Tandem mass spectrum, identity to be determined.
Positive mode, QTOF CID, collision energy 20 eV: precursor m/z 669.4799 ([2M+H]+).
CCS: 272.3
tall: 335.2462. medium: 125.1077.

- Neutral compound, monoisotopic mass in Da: 334.2369
- Calculated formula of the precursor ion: C36H61N8O4+
- Write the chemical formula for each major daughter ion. 125.1077 C7H13N2+
- What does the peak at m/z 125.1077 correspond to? C7H13N2+
- What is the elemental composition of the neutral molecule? C18H30N4O2
- Rings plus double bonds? 6
- Structure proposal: CCOC1CC(NC(=O)NCc2c(C)nn(CC)c2C)C12CCC2
